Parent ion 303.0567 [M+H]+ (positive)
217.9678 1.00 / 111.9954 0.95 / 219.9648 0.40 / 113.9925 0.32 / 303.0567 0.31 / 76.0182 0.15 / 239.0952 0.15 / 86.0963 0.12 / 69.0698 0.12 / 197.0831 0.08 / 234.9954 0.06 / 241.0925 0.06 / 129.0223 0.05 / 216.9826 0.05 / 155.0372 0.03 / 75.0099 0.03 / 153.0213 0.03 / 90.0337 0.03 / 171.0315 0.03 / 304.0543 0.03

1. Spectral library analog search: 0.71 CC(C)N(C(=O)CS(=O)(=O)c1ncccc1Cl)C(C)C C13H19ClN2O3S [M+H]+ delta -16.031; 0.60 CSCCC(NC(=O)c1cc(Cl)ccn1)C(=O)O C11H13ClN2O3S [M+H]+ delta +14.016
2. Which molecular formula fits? C12H15ClN2O3S
3. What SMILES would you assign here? c1ccnc(S(=O)(=O)CC(=O)NC(C)C2CC2)c1Cl
4. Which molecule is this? 2-[(3-chloropyridin-2-yl)sulfonyl]-N-(1-cyclopropylethyl)acetamide
5. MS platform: Bruker timsTOF Pro 2
6. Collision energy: stepped 20/40/60 eV
7. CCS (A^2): 161.1
